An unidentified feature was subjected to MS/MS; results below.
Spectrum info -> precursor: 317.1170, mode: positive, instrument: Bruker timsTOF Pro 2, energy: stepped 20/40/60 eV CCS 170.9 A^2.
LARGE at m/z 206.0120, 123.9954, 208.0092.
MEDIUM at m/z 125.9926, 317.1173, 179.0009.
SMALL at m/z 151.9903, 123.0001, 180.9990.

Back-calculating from [M+H]+, 317.1170 - 1.0073 yields a neutral mass of 316.1097 Da.
formula_candidates=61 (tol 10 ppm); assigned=C16H17ClN4O; error=+2.0 ppm; rdbe=10
Product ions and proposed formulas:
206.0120 C9H5ClN3O+, loss of C7H13N
151.9903 C7H3ClNO+, loss of C9H15N3
123.9954 C6H3ClN+, loss of C10H15N3O
123.0001 C7H4Cl+, loss of C9H14N4O
Cleaved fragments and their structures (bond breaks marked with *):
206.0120 *C(=O)c1cc(Cl)ccc1-n1cncn1
We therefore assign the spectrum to O=C(c1cc(Cl)ccc1-n1cncn1)N1CC2CCCC2C1, a compound of formula C16H17ClN4O.
